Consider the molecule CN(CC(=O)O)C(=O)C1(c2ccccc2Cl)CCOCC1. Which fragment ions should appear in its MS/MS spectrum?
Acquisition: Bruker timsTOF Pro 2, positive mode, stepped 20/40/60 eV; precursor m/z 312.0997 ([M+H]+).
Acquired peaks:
115.0549 10 C9H7+
125.0161 62 C7H6Cl+
130.0782 13 C10H10+
139.0317 11 C8H8Cl+
151.0314 20 C9H8Cl+
165.0474 13 C10H10Cl+
177.0478 11 C11H10Cl+
195.0575 100 C11H12ClO+
